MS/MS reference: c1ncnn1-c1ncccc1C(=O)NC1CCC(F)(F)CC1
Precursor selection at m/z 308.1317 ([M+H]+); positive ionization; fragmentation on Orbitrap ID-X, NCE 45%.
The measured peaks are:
99.0601 3
118.0397 2
145.0506 2
146.0345 30
163.0611 8
173.0456 100
